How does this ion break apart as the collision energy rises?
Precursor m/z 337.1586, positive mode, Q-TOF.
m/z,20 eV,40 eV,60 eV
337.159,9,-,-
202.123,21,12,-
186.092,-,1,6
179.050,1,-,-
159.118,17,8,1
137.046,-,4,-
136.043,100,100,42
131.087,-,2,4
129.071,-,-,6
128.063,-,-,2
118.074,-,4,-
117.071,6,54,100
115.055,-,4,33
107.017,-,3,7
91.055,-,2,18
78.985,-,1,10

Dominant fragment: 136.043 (C4H10NO2S+) at low energy, 117.071 (C9H9+) at high energy.
Q: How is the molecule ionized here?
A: [M+H]+
Q: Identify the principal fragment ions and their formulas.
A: 202.123 C13H16NO+; 159.118 C12H15+; 136.043 C4H10NO2S+; 117.071 C9H9+; 115.055 C9H7+; 91.055 C7H7+; 78.985 CH3O2S+
Q: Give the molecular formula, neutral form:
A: C17H24N2O3S
Q: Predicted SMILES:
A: CC1(CNC(=O)N2CCS(=O)(=O)CC2)CCCc2ccccc21
